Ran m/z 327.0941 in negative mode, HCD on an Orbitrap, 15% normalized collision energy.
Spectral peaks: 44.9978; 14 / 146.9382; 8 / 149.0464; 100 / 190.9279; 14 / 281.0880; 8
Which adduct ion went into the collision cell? [M+HCOO]-. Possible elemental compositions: C14H19ClN2S (+0.5 ppm), C11H14N4O5 (-1.9 ppm), C11H20ClFN2OS (-3.5 ppm), C11H17ClF2N2O2 (+4.4 ppm); 15 CHNOPSFCl formulas within 5 ppm. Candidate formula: C11H14N4O5. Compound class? Purine nucleosides. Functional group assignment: alcohol, imidazole, pyrimidine. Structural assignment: Cn1cnc2c(ncn2C2OC(CO)C(O)C2O)c1=O. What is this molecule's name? 1-Methylinosine.
